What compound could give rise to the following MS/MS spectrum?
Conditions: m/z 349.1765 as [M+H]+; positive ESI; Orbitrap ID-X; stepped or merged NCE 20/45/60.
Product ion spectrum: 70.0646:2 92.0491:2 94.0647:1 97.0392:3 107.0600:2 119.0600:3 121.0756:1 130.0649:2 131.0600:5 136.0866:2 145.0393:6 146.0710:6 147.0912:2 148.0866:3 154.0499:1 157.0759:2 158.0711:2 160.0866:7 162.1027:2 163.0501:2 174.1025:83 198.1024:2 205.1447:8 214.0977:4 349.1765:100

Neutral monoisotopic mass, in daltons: 348.1699
Looking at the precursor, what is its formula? C19H21N6O+
Top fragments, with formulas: 205.1447 C11H17N4+; 174.1025 C10H12N3+; 160.0866 C9H10N3+; 146.0710 C8H8N3+; 145.0393 C8H5N2O+
What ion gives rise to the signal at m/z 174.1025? C10H12N3+
m/z 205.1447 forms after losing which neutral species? C8H4N2O
Composition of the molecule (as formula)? C19H20N6O
Equivalents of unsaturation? 13
Annotated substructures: amide; aniline nitrogen; benzene ring; pyrazole
Deduced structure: c1(N2CC(N(C)C(=O)c3n[nH]c4ccccc34)C2)cc2c(nn1)CCC2
Name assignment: N-(1-{5H,6H,7H-cyclopenta[c]pyridazin-3-yl}azetidin-3-yl)-N-methyl-1H-indazole-3-carboxamide
